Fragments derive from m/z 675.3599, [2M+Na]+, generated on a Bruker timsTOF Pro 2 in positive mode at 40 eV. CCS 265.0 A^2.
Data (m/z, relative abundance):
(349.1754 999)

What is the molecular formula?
C17H22N6O
Top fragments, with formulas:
349.1754 C17H22N6NaO+
